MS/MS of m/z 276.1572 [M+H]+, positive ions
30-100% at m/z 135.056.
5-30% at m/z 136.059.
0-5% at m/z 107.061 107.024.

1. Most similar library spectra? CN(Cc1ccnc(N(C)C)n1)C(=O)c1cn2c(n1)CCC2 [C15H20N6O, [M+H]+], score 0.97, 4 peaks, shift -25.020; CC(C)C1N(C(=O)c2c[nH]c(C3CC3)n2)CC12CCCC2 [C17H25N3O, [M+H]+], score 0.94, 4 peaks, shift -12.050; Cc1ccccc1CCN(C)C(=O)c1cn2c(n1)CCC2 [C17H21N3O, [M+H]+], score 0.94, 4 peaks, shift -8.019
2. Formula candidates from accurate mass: C12H17N7O (+1.7 ppm), C9H18FN7O2 (-2.5 ppm), C12H25N3S2 (+3.4 ppm), C7H17F4N7 (+6.4 ppm), C16H21NO3 (-8.1 ppm); 13 CHNOPSFCl formulas within 10 ppm
3. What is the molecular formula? C12H17N7O
4. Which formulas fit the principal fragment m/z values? 135.056 C7H7N2O+; 107.061 C6H7N2+; 107.024 C5H3N2O+
5. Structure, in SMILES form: C(C)CC(NC(=O)c1cn2c(n1)CCC2)c1nnn[nH]1
6. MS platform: Bruker timsTOF Pro 2
7. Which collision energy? 40 eV
8. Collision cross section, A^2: 172.3
